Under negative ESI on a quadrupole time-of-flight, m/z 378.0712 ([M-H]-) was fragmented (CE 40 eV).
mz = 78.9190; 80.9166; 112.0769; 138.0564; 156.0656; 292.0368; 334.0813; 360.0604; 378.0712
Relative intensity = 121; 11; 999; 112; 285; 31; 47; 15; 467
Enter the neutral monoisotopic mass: 379.0783
What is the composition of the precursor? C18H21BrNO3-
Fragment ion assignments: 334.0813 C17H21BrNO-; 292.0368 C14H15BrNO-; 156.0656 C7H10NO3-; 138.0564 C7H8NO2-; 112.0769 C6H10NO-; 78.9190 Br-
Q: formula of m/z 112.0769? C6H10NO-
Mass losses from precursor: CO2 (carbon dioxide) to 334.0813
Any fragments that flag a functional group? 78.9190 = bromide
Molecular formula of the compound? C18H22BrNO3
Rings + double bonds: 8
Notes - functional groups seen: carboxylic acid, amide, benzene ring, aryl bromide
SMILES: O=C(O)C1CCC(C(=O)NC2CCCCc3cc(Br)ccc32)C1
